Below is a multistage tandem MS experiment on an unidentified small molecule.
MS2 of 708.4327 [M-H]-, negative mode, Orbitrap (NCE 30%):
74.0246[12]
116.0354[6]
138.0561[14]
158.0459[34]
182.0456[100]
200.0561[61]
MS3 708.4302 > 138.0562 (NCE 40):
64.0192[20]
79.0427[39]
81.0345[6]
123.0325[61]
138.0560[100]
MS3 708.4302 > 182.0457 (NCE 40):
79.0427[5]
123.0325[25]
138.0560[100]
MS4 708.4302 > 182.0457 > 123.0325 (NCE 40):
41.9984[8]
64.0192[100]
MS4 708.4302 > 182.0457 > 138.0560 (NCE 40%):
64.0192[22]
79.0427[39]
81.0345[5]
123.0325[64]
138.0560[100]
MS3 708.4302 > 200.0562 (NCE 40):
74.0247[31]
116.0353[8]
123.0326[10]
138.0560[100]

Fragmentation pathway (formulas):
C38H62NO11- -(C31H54O9)-> C7H8NO2-
C38H62NO11- -(C30H54O7)-> C8H8NO4- -(C2H3O2)-> C6H5NO2-
C38H62NO11- -(C30H54O7)-> C8H8NO4- -(CO2)-> C7H8NO2-
C38H62NO11- -(C30H52O6)-> C8H10NO5-
Question: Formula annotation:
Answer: C38H63NO11
Question: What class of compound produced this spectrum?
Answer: Lipids and lipid-like molecules > Prenol lipids > Triterpenoids
Question: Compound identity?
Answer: Fasciculic acid C
Question: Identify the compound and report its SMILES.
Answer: CC(O)(CC(=O)NCC(=O)O)CC(=O)OC1C(O)CC2(C)C3=C(CCC2C1(C)C)C1(C)CCC(C(CO)CCC(O)C(C)(C)O)C1(C)C(O)C3
Question: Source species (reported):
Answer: Hypholoma fasciculare
